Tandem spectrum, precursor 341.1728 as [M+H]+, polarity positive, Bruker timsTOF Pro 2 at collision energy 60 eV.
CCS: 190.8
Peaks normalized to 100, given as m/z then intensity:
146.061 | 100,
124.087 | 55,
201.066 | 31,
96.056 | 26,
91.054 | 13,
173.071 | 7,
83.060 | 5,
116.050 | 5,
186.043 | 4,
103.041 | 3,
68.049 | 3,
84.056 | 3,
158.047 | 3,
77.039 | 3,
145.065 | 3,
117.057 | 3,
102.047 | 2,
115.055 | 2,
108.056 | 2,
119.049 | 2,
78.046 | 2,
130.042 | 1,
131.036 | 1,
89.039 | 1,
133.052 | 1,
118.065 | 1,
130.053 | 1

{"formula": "C17H20N6O2", "smiles": "CCC(NC(=O)c1cc(-c2ccc(OC)cc2)n[nH]1)c1nc(C)n[nH]1"}
